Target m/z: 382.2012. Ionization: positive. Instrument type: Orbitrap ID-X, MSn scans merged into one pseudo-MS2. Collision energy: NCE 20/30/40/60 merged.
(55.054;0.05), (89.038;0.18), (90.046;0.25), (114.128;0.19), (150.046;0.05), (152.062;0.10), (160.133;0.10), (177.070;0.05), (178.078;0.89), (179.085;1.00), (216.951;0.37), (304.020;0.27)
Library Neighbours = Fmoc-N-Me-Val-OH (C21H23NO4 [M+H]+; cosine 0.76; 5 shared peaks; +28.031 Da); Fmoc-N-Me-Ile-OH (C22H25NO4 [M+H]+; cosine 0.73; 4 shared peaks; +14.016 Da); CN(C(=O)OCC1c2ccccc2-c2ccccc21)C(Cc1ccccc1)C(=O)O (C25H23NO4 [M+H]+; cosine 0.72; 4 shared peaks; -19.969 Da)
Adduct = [M+H]+
Neutral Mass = 381.1940
Candidate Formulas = C23H27NO4 (-0.2 ppm), C11H27F4N7OS (+1.4 ppm), C10H26F3N7O5 (-2.2 ppm), C24H23N5 (-3.7 ppm), C13H29Cl2N9 (+4.3 ppm); 26 CHNOPSFCl formulas within 5 ppm
Formula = C23H27NO4
Precursor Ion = C23H28NO4+
Groups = carboxylic acid; carbamate; benzene ring
Smiles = c1cccc2c1C(COC(=O)NC(CCCCCC)C(=O)O)c1ccccc1-2
